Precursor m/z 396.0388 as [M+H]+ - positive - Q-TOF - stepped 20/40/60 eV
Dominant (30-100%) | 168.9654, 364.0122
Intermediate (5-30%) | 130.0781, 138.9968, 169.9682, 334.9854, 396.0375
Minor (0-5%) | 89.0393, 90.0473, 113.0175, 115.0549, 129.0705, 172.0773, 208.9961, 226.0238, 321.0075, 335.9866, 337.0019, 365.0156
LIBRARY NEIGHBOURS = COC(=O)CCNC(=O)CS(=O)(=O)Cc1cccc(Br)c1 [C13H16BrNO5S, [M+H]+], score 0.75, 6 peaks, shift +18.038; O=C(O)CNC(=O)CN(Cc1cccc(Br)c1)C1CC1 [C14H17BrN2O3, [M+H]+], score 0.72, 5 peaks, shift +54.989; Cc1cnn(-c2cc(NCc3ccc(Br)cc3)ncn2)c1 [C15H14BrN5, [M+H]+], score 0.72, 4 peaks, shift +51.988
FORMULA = C16H18BrN3O2S
FRAGMENTS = 364.0122 C15H15BrN3OS+, 334.9854 C14H12BrN2OS+, 226.0238 C10H13BrN+, 208.9961 C10H10Br+, 168.9654 C7H6Br+, 138.9968 C5H3N2OS+, 130.0781 C10H10+, 90.0473 C7H6+
NEUTRAL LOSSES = CH4O (methanol) to 364.0122
RDBE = 9
SMILES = c1cccc(Br)c1CC1CN(C(=O)Nc2nc(COC)cs2)C1
